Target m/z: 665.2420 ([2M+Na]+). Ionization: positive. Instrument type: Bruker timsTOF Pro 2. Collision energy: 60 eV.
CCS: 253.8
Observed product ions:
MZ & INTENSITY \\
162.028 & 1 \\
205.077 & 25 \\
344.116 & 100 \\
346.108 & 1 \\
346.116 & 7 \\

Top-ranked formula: C14H19N5O2S
Assigned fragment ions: 205.077 C9H14N2NaS+
Candidate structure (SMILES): c12nc(C)sc1CCCC2CNC(=O)Cn1ncn(C)c1=O
